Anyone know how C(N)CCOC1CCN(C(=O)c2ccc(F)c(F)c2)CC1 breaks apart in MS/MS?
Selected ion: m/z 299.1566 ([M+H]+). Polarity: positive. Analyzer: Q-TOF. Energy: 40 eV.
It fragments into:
BEGIN PEAKS
picco 141.015 int. 999
picco 113.020 int. 87
picco 224.089 int. 50
picco 170.042 int. 37
END PEAKS
